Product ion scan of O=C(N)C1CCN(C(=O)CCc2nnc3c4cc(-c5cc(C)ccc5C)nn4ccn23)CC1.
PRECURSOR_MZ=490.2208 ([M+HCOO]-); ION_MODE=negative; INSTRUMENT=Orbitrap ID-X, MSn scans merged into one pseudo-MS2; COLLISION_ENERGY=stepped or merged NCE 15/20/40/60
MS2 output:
44.9977	100
196.0878	15
210.0419	9	C10H4N5O-
288.1252	6	C17H14N5-
316.1200	46	C18H14N5O-
490.2201	9
